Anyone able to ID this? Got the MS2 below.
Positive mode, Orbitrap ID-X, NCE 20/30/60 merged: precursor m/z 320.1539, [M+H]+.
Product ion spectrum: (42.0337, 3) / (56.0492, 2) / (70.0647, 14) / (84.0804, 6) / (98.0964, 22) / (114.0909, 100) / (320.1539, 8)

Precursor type [M+H]+; M(neutral) = 320.1539 - 1.0073 = 319.1466 Da.
16 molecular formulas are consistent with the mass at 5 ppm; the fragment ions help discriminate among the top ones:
C15H21N5OS -0.2 ppm, 100%
C9H20F3N5O4 -0.4 ppm, 100%
C16H27Cl2NO -1.1 ppm, 100%
Explained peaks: C15H21N5OS ties C9H20F3N5O4. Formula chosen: C15H21N5OS (-0.2 ppm, RDBE 8).
So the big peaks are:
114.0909 C6H12NO+, loss of C9H10N4S
98.0964 C6H12N+, loss of C9H10N4OS
84.0804 C5H10N+, loss of C10H12N4OS
70.0647 C4H8N+, loss of C11H14N4OS
42.0337 C2H4N+, loss of C13H18N4OS
Substructure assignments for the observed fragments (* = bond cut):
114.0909 *CCN1CCOCC1
Everything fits Cc1ccc(-c2nnc(SCCN3CCOCC3)n2N)cc1, a C15H21N5OS molecule.
